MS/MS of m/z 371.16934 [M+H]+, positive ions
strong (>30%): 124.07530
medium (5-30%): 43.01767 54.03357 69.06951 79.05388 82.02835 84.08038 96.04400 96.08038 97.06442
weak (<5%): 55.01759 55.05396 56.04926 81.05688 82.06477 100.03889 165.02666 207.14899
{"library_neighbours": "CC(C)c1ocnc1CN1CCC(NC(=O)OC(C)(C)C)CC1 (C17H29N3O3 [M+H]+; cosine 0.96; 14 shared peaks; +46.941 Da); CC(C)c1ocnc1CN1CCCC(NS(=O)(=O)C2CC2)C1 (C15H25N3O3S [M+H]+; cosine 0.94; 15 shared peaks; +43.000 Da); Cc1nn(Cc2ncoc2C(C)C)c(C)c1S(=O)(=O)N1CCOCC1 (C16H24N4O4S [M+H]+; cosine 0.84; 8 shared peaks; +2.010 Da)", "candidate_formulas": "C19H25ClF2N2O (-0.8 ppm), C17H21F3N4O2 (+1.1 ppm), C11H26N6O6S (-3.8 ppm); 41 CHNOPSFCl formulas within 5 ppm", "formula": "C17H21F3N4O2", "precursor_ion": "C17H22F3N4O2+", "rdbe": "8", "smiles": "CC(C)c1ocnc1CN1CCC(Oc2nccc(C(F)(F)F)n2)CC1", "instrument": "Orbitrap ID-X", "collision_energy": "NCE 60%"}
